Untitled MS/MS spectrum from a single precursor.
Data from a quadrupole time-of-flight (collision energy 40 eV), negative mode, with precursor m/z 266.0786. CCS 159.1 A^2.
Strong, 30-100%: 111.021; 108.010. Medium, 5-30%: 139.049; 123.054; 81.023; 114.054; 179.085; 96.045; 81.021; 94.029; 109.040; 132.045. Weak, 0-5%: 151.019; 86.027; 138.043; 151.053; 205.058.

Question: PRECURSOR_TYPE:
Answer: [M-H]-
Question: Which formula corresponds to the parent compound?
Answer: C11H13N3O5
Question: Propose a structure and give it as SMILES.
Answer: O=C(O)CN(C(=O)Cn1ccc(=O)[nH]c1=O)C1CC1
Question: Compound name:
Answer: 2-[N-cyclopropyl-2-(2,4-dioxo-1,2,3,4-tetrahydropyrimidin-1-yl)acetamido]acetic acid
